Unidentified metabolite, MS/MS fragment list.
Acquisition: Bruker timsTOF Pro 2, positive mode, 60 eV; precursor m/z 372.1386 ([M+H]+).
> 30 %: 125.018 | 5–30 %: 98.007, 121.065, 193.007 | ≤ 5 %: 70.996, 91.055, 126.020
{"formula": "C19H21N3O3S", "smiles": "COc1ccc(CCC(C)NC(=O)c2cnc3scc(C)n3c2=O)cc1", "name": "N-[4-(4-methoxyphenyl)butan-2-yl]-3-methyl-5-oxo-5H-[1,3]thiazolo[3,2-a]pyrimidine-6-carboxamide"}
